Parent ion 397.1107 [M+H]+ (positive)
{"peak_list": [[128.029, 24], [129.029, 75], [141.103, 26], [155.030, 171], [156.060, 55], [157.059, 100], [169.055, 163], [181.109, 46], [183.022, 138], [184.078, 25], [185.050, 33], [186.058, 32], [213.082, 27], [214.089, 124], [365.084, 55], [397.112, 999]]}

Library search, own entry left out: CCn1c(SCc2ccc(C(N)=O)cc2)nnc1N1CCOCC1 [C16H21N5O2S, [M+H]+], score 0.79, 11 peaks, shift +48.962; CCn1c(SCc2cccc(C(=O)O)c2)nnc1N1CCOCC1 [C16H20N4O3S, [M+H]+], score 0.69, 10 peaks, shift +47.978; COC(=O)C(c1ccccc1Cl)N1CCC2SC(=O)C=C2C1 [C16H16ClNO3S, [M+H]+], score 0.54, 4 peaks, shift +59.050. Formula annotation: C17H21ClN4O3S. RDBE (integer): 9. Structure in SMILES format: CCn1c(SCc2ccc(C(=O)OC)c(Cl)c2)nnc1N1CCOCC1. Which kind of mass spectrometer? Bruker timsTOF Pro 2. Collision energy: stepped 20/40/60 eV. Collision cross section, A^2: 182.1.
